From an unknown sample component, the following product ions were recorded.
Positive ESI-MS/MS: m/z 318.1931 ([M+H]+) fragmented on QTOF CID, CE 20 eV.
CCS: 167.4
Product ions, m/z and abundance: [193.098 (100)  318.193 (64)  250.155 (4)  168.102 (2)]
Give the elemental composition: C16H23N5O2. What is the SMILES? CN(CCn1cccn1)C(=O)C1CCCOC1c1nccn1C.
